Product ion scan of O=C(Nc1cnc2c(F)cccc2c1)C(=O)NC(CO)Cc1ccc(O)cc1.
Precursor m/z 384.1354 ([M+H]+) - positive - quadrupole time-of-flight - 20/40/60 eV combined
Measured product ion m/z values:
{"mz": [107.0495, 114.0342, 141.0451, 168.1024, 169.0401, 189.0464, 384.1361],
 "i": [6, 3, 5, 3, 19, 100, 42]}
CCS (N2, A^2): 193.8
